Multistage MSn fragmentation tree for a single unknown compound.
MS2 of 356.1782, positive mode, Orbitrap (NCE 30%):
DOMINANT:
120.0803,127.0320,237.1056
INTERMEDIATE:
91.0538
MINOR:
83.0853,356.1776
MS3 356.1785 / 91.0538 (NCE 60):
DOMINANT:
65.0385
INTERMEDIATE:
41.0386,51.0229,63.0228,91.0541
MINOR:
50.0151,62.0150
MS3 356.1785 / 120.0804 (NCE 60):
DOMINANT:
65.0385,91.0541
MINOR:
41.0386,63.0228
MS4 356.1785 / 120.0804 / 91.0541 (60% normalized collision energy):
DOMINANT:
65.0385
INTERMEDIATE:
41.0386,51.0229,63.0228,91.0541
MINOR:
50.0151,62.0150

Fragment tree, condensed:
C20H26N3OS+, minus C13H19N3OS gives C7H7+
C20H26N3OS+, minus C12H16N2OS gives C8H10N+, minus CH3N gives C7H7+
Adduct	[M+H]+
Formula	C20H25N3OS
Name	N-{5-BENZYL-4H,5H,6H,7H-[1,3]THIAZOLO[5,4-C]PYRIDIN-2-YL}CYCLOHEXANECARBOXAMIDE
Smiles	O=C(Nc1nc2c(s1)CN(Cc1ccccc1)CC2)C1CCCCC1
